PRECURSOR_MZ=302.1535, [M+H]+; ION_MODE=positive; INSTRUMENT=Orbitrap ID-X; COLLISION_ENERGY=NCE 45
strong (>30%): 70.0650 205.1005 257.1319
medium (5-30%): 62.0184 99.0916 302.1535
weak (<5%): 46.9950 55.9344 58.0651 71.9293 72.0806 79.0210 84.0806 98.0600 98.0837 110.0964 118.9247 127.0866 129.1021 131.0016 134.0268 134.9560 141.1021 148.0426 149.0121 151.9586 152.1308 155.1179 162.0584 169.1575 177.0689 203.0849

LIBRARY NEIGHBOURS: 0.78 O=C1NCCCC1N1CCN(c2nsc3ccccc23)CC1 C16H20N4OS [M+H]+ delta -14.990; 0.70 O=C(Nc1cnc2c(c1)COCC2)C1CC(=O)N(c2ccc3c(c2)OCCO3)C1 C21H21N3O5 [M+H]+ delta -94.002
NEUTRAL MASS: 301.1460
CANDIDATE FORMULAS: C13H23N3O3S (+0.7 ppm), C8H24ClN7OS (+3.5 ppm), C8H18F3N7O2 (-3.9 ppm), C10H21F2N3O5 (+4.3 ppm); 14 CHNOPSFCl formulas within 5 ppm
FORMULA: C13H23N3O3S
RDBE: 4
SMILES: O=C1NCCCC1N1CCCN(S(=O)(=O)C2CC2)CC1
